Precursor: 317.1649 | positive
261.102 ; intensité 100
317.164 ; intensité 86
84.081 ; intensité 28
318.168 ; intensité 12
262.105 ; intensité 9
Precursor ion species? [M+H]+
Candidate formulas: C10H25FN4O4S (-1.4 ppm), C8H19F3N8O2 (-2.2 ppm), C13H24N4O3S (+2.3 ppm), C15H25ClN2O3 (+7.1 ppm); 35 CHNOPSFCl formulas within 10 ppm
Molecular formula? C13H24N4O3S
IHD? 4
Moieties: tertiary amine; sulfonamide; piperidine
Can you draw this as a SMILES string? Cc1onc(N)c1S(=O)(=O)NC1CCN(C(C)(C)C)CC1
Compound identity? 3-amino-N-(1-tert-butylpiperidin-4-yl)-5-methyl-1,2-oxazole-4-sulfonamide
Instrument: Bruker timsTOF Pro 2
Energy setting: stepped 20/40/60 eV
Collision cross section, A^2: 170.6
